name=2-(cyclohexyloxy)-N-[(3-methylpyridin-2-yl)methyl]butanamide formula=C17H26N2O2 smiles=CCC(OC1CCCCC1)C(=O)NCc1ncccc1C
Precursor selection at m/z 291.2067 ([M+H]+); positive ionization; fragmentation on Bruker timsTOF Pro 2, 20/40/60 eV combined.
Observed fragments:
LARGE: 106.0661 / 123.0928 / 209.1292 / 291.2073 | MEDIUM: 133.0768 / 191.1187 | SMALL: 77.0397 / 79.0551 / 83.0866 / 163.1237
Ion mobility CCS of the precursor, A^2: 176.1
